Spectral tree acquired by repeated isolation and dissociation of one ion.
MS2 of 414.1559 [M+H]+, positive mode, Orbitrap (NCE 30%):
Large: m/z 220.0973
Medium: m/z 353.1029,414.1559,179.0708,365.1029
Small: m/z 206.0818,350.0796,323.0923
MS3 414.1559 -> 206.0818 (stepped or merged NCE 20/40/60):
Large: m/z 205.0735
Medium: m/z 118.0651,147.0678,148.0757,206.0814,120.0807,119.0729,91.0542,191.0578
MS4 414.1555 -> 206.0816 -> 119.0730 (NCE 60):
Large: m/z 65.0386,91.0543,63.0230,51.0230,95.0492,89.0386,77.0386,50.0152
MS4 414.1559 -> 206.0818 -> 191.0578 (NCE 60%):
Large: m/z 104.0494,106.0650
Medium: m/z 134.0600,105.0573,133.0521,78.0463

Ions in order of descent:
C22H24NO7+ -(C11H12O4)-> C11H12NO3+ -(CH3)-> C10H9NO3+
FORMULA	C22H23NO7
CLASS	Alkaloids and derivatives > Phthalide isoquinolines
NAME	Gnoscopine
SMILES	COc1ccc2c(c1OC)C(=O)OC2C1c2c(cc3c(c2OC)OCO3)CCN1C
